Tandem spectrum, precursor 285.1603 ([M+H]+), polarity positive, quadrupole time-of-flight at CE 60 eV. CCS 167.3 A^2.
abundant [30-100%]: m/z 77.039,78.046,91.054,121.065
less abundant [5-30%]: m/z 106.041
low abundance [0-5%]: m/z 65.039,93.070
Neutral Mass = 284.1525
Fragments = 121.065 C8H9O+, 106.041 C7H6O+, 91.054 C7H7+, 78.046 C6H6+, 77.039 C6H5+
Diagnostic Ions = 121.065 = methoxybenzyl, 91.054 = benzyl/tropylium, 77.039 = phenyl
Formula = C17H20N2O2
Groups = amide, methoxy, tertiary amine, benzene ring
Smiles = COc1ccc(CN(C)C(C(N)=O)c2ccccc2)cc1
